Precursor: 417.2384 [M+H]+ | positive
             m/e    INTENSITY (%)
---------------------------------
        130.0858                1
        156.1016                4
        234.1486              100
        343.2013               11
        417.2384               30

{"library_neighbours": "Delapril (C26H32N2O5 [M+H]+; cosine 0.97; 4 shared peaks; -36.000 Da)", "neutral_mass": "416.2311", "formula": "C23H32N2O5", "fragments": "343.2013 C20H27N2O3+; 234.1486 C14H20NO2+; 156.1016 C8H14NO2+", "class": "Carboxylic acids and derivatives / Amino acids, peptides, and analogues", "name": "Ramipril (Altace)", "smiles": "CCOC(=O)C(CCc1ccccc1)NC(C)C(=O)N1C(C(=O)O)CC2CCCC21", "instrument": "Orbitrap ID-X", "collision_energy": "20% (normalized)"}
